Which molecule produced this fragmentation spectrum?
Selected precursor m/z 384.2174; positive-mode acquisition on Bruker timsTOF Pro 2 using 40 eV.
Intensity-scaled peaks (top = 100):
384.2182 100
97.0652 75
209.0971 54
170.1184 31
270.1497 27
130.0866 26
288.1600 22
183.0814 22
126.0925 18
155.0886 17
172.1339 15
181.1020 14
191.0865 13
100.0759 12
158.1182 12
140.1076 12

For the [M+H]+ case the neutral comes to 384.2174 - 1.0073 = 383.2101 Da.
Note: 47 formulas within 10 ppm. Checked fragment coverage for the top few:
C14H31FN5O4P +0.9 ppm, 91%
C23H29NO4 +1.2 ppm, 91%
C19H25N7O2 +8.2 ppm, 91%
Fragments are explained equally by C23H29NO4 and C19H25N7O2; identified formula C23H29NO4 (+1.2 ppm, RDBE 10).
Annotated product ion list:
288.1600 C17H22NO3+, loss of C6H8O
270.1497 C17H20NO2+, loss of C6H10O2
209.0971 C15H13O+, loss of C8H17NO3
183.0814 C13H11O+, loss of C10H19NO3
172.1339 C9H18NO2+, loss of C14H12O2
170.1184 C9H16NO2+, loss of C14H14O2
130.0866 C6H12NO2+, loss of C17H18O2
126.0925 C7H12NO+, loss of C16H18O3
97.0652 C6H9O+, loss of C17H21NO3
Matched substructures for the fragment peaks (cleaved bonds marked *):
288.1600 *c1ccc(OCC(*)CN2CCOC3(CCOCC3)C2)cc1
209.0971 *CC(*)COc1ccc(-c2ccccc2)cc1
183.0814 *COc1ccc(-c2ccccc2)cc1
172.1339 *CN1CCOC2(CCOCC2)C1
Correct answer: OC(COc1ccc(-c2ccccc2)cc1)CN1CCOC2(CCOCC2)C1 with formula C23H29NO4
